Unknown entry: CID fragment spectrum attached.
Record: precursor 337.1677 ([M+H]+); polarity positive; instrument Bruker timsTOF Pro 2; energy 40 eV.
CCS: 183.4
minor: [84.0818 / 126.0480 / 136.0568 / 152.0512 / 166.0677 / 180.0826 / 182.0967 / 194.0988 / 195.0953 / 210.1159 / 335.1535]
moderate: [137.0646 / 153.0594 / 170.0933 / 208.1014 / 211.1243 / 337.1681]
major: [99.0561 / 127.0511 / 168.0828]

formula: C16H21FN4O3
groups: imide; methoxy; tertiary amine; aniline nitrogen; urea; benzene ring; piperazine
smiles: COc1cc(N2CCN(CCN3C(=O)CNC3=O)CC2)ccc1F
